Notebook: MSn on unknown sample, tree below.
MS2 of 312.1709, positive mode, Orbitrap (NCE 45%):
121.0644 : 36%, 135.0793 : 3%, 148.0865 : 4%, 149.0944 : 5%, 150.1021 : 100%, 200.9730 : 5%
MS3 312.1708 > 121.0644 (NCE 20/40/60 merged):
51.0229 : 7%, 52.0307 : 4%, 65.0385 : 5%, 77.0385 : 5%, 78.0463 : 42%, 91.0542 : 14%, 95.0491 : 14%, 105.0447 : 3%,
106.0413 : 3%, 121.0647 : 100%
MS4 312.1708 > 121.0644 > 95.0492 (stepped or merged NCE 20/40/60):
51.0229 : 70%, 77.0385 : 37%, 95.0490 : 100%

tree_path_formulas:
C18H22N3O2+ -(C10H13N3O)-> C8H9O+ -(C2H2)-> C6H7O+
ADDUCT: [M+H]+
FORMULA: C18H21N3O2
NAME: 3-(4-methoxyphenyl)-1-{7-methyl-1H,2H,3H,4H-pyrido[2,3-b]pyrazin-1-yl}propan-1-one
SMILES: COc1ccc(CCC(=O)N2CCNc3ncc(C)cc32)cc1
